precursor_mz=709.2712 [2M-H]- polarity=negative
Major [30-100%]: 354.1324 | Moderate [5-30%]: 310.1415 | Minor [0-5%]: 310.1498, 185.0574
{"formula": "C18H20F3NO3", "instrument": "Bruker timsTOF Pro 2", "collision_energy": "40 eV", "ccs": "257.1"}
